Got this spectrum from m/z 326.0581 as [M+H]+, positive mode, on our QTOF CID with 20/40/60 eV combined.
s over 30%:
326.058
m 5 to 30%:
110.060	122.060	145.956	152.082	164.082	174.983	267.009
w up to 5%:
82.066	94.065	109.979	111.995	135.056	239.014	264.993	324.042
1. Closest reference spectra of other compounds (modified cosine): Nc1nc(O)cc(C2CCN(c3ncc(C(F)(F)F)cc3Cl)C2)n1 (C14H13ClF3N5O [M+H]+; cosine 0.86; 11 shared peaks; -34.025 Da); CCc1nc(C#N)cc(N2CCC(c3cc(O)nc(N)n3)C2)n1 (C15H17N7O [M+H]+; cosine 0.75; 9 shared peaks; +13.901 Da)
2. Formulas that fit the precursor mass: C13H15ClF3NOS (-2.1 ppm), C13H13Cl2N5O (+3.4 ppm), C11H14F2NO6P (-5.7 ppm); 85 CHNOPSFCl formulas within 10 ppm
3. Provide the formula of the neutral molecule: C13H13Cl2N5O
4. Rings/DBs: 9
5. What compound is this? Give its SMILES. Nc1nc(O)cc(C2CCN(c3ncc(Cl)cc3Cl)C2)n1
